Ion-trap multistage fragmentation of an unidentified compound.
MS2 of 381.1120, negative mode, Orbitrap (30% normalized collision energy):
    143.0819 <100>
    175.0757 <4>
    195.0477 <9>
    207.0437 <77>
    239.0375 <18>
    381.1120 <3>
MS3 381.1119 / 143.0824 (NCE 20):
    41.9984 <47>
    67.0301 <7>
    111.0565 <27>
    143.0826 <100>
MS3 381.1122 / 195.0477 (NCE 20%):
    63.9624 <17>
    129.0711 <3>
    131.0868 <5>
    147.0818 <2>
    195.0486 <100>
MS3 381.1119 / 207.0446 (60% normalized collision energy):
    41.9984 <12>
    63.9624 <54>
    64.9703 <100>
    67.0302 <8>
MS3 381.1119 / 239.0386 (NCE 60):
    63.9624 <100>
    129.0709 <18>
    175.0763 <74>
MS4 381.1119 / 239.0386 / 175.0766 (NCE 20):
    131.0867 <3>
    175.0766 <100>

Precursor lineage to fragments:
C17H21N2O6S-, minus C11H10O4S gives C6H11N2O2-
C17H21N2O6S-, minus C7H10N2O4 gives C10H11O2S-
C17H21N2O6S-, minus C11H10O2 gives C6H11N2O4S-
C17H21N2O6S-, minus C6H10N2O2 gives C11H11O4S-, minus O2S gives C11H11O2-
{"adduct": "[M-H]-", "formula": "C17H22N2O6S", "smiles": "C(COC)N1CN(S(=O)(=O)c2cc(C(=O)O)cc3c2CCCC3)CC1=O"}
